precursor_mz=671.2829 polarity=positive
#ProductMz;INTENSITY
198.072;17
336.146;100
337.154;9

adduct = [2M+H]+
neutral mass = 335.1382
formula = C18H17N5O2
fragments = 336.146 C18H18N5O2+
groups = amide; benzene ring; pyridine
smiles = O=C(NC1CCc2ncnn2C1)c1cccc(Oc2ccncc2)c1
instrument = Bruker timsTOF Pro 2
collision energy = 60 eV
ccs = 262.7
